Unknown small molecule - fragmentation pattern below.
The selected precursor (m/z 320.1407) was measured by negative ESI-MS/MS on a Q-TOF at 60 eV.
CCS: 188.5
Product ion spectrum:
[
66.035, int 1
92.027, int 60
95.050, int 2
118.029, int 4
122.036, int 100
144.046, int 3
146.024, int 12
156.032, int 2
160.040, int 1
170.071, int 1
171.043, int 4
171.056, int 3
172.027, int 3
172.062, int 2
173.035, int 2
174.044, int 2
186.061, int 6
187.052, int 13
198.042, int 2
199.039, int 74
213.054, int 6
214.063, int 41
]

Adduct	[M-H]-
Formula	C19H19N3O2
Smiles	Cc1cccc(COc2cccc(C(=O)Nc3cc(C)n[nH]3)c2)c1
Name	N-(3-methyl-1H-pyrazol-5-yl)-3-[(3-methylphenyl)methoxy]benzamide
